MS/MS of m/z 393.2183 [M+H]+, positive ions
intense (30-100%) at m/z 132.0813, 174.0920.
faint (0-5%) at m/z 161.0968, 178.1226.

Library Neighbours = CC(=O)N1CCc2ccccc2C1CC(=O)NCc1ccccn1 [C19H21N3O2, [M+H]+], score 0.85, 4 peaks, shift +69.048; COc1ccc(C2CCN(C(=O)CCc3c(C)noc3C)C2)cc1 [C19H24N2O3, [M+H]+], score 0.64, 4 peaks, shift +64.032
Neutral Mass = 392.2100
Formula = C24H28N2O3
Fragments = 174.0920 C11H12NO+; 161.0968 C11H13O+; 132.0813 C9H10N+
Smiles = COc1cccc(C2(CNC(=O)CC3c4ccccc4CCN3C(C)=O)CC2)c1
Name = 2-(2-acetyl-1,2,3,4-tetrahydroisoquinolin-1-yl)-N-{[1-(3-methoxyphenyl)cyclopropyl]methyl}acetamide
Instrument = Bruker timsTOF Pro 2
Collision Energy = 40 eV
Ccs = 193.7
